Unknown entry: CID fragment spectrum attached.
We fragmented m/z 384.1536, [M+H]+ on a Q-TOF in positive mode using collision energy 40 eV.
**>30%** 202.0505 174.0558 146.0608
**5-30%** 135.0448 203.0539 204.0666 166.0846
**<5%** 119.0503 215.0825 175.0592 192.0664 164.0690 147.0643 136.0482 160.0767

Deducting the [M+H]+ adduct from the precursor gives 384.1536 - 1.0073 = 383.1463 Da.
Accurate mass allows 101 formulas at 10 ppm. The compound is C18H20F3N3O3 (+1.7 ppm, 9 rings plus double bonds).
Diagnostic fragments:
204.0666 C11H10NO3+, loss of C7H11F3N2
202.0505 C11H8NO3+, loss of C7H13F3N2
166.0846 C7H11F3N+, loss of C11H10N2O3
164.0690 C7H9F3N+, loss of C11H12N2O3
Match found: C18H20F3N3O3 / COc1ccc(-c2ocnc2C(=O)NCC2CCN(CC(F)(F)F)C2)cc1
